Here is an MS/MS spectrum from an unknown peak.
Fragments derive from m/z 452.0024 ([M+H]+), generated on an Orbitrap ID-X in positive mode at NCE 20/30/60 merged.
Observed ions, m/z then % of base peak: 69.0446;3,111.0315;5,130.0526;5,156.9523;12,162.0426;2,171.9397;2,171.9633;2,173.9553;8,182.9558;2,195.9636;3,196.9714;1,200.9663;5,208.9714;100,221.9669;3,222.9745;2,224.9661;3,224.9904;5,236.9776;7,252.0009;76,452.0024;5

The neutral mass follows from [M+H]+ as 452.0024 - 1.0073 = 450.9951 Da.
The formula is C16H14BrN5O4S (+0.3 ppm, RDBE 12).
Main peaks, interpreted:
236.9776 C8H6BrN4+, loss of C8H9NO4S
195.9636 C7H5BrN2+, loss of C9H10N3O4S
Classification: Benzenoids > Benzene and substituted derivatives > Benzenesulfonamides
The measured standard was PIK-75 (C16H14BrN5O4S), SMILES Cc1ccc([N+](=O)[O-])cc1S(=O)(=O)N(C)N=Cc1cnc2ccc(Br)cn12.
This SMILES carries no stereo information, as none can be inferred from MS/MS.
